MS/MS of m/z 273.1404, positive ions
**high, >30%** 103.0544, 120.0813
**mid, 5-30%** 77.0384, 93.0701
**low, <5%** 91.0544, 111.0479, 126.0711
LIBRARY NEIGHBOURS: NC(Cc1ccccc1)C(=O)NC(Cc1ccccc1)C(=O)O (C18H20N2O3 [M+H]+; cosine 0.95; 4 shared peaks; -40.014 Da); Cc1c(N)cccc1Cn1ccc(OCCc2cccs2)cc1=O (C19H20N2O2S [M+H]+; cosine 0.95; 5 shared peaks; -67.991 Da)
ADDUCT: [M+H]+
NEUTRAL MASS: 272.1325
CANDIDATE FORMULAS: C16H17FN2O (+2.3 ppm), C11H23F2O3P (-8.0 ppm), C11H20N4O2S (+8.9 ppm); 18 CHNOPSFCl formulas within 10 ppm
FORMULA: C16H17FN2O
FRAGMENTS: 120.0813 C8H10N+; 111.0479 C6H6FN+; 103.0544 C8H7+; 93.0701 C7H9+; 91.0544 C7H7+; 77.0384 C6H5+
SMILES: CN(C(=O)C(N)Cc1ccccc1)c1ccc(F)cc1
INSTRUMENT: Bruker timsTOF Pro 2
COLLISION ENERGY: 40 eV
CCS: 163.8
